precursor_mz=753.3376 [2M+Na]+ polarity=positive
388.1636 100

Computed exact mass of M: 365.1739
What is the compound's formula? C21H23N3O3
What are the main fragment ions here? 388.1636 C21H23N3NaO3+
Instrument: Bruker timsTOF Pro 2
CE: 40 eV
Collision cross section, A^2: 258.0
